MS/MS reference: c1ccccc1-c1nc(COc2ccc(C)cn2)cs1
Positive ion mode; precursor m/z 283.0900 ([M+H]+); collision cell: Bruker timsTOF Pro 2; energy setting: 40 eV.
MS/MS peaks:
peak 70.9953 I=66, peak 104.0503 I=55, peak 130.0661 I=2, peak 147.0269 I=8, peak 174.0381 I=100, peak 176.0353 I=6
